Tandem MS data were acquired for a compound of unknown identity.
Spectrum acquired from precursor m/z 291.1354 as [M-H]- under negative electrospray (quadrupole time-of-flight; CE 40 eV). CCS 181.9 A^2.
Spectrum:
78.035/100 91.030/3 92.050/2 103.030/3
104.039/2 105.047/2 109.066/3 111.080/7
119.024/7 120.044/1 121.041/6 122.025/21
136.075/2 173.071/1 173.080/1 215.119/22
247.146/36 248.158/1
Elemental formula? C15H20N2O4. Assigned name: 4-{[1-(methoxymethyl)cyclohexyl]carbamoyl}pyridine-2-carboxylic acid. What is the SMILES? COCC1(NC(=O)c2ccnc(C(=O)O)c2)CCCCC1.
